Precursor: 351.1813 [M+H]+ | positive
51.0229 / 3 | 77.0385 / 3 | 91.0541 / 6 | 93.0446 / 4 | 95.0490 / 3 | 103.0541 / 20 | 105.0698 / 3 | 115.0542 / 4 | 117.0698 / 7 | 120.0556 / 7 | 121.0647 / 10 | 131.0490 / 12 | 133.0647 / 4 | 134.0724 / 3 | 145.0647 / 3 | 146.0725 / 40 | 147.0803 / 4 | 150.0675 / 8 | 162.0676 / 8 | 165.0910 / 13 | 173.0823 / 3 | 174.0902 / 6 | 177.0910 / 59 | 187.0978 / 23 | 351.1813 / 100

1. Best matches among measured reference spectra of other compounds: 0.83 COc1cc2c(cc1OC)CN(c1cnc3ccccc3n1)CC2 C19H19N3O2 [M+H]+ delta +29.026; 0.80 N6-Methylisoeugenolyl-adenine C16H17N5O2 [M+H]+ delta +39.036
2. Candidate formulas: C20H22N4O2 (-0.7 ppm), C11H24FN8O2P (-1.0 ppm), C14H27ClF4N2O (-2.2 ppm), C13H19FN10O (+3.7 ppm), C9H24F2N6O6 (+4.2 ppm); 23 CHNOPSFCl formulas within 5 ppm
3. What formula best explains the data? C20H22N4O2
4. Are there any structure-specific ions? 121.0647 = methoxybenzyl, 91.0541 = benzyl/tropylium
5. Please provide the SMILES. COc1cc2c(cc1OC)CN(c1nccn3nc(C4CC4)cc13)CC2
6. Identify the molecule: 2-{2-cyclopropylpyrazolo[1,5-a]pyrazin-4-yl}-6,7-dimethoxy-1,2,3,4-tetrahydroisoquinoline
7. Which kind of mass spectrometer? Orbitrap ID-X, MSn scans merged into one pseudo-MS2
8. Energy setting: stepped or merged NCE 20/40/45/60
